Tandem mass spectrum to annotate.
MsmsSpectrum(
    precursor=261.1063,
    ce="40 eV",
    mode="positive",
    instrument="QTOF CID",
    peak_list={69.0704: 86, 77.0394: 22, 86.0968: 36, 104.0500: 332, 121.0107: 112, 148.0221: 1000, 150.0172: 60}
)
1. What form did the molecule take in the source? [M+H]+
2. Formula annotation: C14H16N2OS
3. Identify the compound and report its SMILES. C(=O)(CSc1cccc(C#N)c1)NCC1CCC1
